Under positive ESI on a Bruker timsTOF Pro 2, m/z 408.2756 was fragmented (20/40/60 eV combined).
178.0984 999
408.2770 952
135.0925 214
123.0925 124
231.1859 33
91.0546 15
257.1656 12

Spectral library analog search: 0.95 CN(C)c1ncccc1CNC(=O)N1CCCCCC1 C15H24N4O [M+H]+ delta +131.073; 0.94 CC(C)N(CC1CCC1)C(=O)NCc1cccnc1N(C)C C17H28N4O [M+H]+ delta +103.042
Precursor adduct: [M+H]+
What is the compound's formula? C24H33N5O
What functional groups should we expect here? tertiary amine, urea, benzene ring, piperidine, pyrrolidine, imidazole
Give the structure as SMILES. O=C(NCc1cnc2n1CCCC2)N1CCC2(CCN(Cc3ccccc3)CC2)C1
